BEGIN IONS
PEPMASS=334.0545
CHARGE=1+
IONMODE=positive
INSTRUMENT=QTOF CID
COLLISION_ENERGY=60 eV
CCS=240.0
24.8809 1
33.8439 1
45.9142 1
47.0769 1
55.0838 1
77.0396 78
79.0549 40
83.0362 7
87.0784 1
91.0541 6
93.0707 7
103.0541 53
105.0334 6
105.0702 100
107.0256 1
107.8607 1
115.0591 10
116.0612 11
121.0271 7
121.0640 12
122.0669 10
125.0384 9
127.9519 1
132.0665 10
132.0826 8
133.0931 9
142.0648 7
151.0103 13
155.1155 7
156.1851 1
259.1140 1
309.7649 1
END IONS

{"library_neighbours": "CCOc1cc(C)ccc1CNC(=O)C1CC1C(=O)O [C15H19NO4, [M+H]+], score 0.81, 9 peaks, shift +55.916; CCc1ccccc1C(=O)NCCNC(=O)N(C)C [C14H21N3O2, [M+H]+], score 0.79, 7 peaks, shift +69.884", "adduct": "[M+Na]+", "formula": "C14H17NO3S2", "smiles": "CCOc1cc(C)ccc1CNS(=O)(=O)c1ccsc1", "name": "N-[(2-ethoxy-4-methylphenyl)methyl]thiophene-3-sulfonamide"}
